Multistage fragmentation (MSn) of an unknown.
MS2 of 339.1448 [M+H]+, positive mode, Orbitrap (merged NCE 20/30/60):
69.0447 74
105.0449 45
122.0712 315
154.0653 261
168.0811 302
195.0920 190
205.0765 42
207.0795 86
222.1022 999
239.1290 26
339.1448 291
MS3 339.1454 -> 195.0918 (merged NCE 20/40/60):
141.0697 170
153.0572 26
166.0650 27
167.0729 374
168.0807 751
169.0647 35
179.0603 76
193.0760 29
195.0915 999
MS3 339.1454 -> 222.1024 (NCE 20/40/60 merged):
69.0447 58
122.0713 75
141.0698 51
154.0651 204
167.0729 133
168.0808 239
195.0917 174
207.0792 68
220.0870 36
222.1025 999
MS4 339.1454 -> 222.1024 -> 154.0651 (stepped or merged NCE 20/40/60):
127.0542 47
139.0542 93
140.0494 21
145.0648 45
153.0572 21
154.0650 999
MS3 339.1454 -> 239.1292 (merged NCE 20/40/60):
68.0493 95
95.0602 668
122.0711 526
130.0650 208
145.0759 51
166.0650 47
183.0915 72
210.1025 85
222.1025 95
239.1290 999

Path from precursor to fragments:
C18H19N4O3+ -(C5H8N2O3)-> C13H11N2+
C18H19N4O3+ -(C4H7NO3)-> C14H12N3+ -(C3H4N2)-> C11H8N+
C18H19N4O3+ -(C4H4O3)-> C14H15N4+
formula: C18H18N4O3
smiles: O=C(O)CCC(=O)N1CCc2[nH]cnc2C1c1cccc2[nH]ccc12
